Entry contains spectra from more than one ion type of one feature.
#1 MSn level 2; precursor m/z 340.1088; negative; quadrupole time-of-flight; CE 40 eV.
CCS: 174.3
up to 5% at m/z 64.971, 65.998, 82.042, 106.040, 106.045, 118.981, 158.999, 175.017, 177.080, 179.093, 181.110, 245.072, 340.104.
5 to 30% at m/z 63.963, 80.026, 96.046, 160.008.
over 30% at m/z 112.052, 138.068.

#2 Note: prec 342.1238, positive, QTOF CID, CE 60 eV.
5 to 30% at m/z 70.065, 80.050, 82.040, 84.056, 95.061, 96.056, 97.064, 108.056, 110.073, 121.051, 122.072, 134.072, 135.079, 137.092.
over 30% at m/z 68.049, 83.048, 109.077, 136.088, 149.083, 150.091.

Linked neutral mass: 341.1161 from 340.1088 as [M-H]-, 341.1165 from 342.1238 as [M+H]+
Formula:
C13H19N5O4S
Key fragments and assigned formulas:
from the [M+H]+ precursor, 149.083 C7H9N4+, 136.088 C7H10N3+, 134.072 C7H8N3+, 96.056 C4H6N3+, 68.049 C4H6N+
Proposed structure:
n1oc(C)c(S(=O)(=O)NC2CCCn3nc(COC)nc32)c1C
